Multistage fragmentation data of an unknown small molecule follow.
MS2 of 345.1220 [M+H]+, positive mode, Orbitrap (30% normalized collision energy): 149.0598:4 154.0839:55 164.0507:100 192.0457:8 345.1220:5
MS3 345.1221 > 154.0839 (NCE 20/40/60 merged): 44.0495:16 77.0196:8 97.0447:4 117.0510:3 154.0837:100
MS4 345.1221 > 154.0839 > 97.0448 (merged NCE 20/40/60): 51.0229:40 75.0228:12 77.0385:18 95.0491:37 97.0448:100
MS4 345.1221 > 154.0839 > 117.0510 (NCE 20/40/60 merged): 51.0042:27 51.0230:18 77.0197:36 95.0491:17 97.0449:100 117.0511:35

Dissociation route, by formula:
C16H17F4N2O2+ -(C10H6FNO2)-> C6H11F3N+ -(F2H5N)-> C6H6F+
C16H17F4N2O2+ -(C10H6FNO2)-> C6H11F3N+ -(FH4N)-> C6H7F2+
Q: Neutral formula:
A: C16H16F4N2O2
Q: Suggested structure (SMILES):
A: O=C1Nc2ccc(F)cc2C1CC(=O)N1CCCC(C(F)(F)F)C1
